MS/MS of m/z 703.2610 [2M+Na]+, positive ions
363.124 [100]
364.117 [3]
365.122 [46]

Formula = C17H22ClFN2O2
Instrument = Bruker timsTOF Pro 2
Collision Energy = 20/40/60 eV combined
Ccs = 285.6
